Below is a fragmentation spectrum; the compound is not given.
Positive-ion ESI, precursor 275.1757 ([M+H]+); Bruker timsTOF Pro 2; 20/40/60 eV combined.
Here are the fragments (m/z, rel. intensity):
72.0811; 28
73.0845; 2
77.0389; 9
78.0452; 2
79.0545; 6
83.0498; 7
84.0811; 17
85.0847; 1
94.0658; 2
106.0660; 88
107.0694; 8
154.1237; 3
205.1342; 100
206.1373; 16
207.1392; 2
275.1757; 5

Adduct [M+H]+ -> M = 275.1757 - 1.0073 = 274.1684 Da
We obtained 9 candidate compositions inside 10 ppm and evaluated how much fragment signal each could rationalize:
C16H22N2O2 +1.1 ppm, 90%
C9H22N8S -1.4 ppm, 55%
C9H19FN8O +6.7 ppm, 93%
C14H21F3N2 +10.0 ppm, 52%
Fragment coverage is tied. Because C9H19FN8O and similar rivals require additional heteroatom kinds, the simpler C16H22N2O2 is chosen (+1.1 ppm; RDBE 7).
Diagnostic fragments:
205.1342 C12H17N2O+, loss of C4H6O
106.0660 C7H8N+, loss of C9H15NO2
84.0811 C5H10N+, loss of C11H13NO2
77.0389 C6H5+, loss of C10H18N2O2; phenyl
72.0811 C4H10N+, loss of C12H13NO2
Pieces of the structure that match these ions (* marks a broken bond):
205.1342 *CN(CC(=O)Nc1ccccc1)C1CC1
84.0811 *CN(C*)C1CC1
77.0389 *c1ccccc1
The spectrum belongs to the C16H22N2O2 compound O=C(CN(CC1CCOC1)C1CC1)Nc1ccccc1.
